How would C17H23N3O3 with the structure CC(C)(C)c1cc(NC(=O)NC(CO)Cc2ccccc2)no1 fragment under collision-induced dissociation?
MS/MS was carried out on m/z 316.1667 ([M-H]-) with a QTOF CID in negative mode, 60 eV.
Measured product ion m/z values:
84.0093	3
124.0132	3
124.0763	100
126.0915	2
181.0856	9
208.1087	6
